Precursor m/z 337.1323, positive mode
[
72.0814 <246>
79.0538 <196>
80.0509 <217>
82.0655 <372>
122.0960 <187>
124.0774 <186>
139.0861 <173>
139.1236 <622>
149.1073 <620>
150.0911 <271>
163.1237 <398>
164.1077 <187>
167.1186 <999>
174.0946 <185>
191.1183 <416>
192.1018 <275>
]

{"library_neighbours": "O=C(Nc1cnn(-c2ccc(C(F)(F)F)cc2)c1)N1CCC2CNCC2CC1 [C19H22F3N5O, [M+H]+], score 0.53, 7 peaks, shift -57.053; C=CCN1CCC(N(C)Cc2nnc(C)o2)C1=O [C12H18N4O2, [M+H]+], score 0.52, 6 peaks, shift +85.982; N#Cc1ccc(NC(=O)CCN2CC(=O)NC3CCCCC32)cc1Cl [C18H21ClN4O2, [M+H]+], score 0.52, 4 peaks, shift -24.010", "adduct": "[M+H]+", "formula": "C17H21ClN2O3", "fragments": "192.1018 C11H14NO2+; 191.1183 C11H15N2O+; 167.1186 C9H15N2O+; 163.1237 C10H15N2+; 150.0911 C9H12NO+; 149.1073 C9H13N2+; 139.1236 C8H15N2+; 82.0655 C5H8N+", "groups": "amide, lactam, benzene ring, pyrrolidine, aryl chloride", "smiles": "CC(C)(Oc1ccc(Cl)cc1)C(=O)N1C2CCC1CC(=O)NC2", "instrument": "Bruker timsTOF Pro 2", "collision_energy": "40 eV", "ccs": "196.7"}
